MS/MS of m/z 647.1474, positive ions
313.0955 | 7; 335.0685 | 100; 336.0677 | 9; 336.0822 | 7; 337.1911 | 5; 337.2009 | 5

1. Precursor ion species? [2M+Na]+
2. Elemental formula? C13H16N2O5S
3. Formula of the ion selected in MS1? C26H32N4NaO10S2+
4. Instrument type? Bruker timsTOF Pro 2
5. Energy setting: 20 eV
6. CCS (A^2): 238.6
